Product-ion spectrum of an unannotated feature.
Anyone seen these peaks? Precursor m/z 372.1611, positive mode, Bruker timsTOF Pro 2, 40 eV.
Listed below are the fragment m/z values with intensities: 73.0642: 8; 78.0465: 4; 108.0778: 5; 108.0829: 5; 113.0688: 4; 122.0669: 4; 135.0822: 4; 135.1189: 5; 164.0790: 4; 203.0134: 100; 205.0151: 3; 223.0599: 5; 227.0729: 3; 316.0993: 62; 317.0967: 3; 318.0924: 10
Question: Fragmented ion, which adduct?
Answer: [M+Na]+
Question: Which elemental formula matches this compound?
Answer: C19H27NO3S
Question: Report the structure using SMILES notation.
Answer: CC(C)CC(NC(=O)C1Cc2ccccc2S1)C(=O)OC(C)(C)C
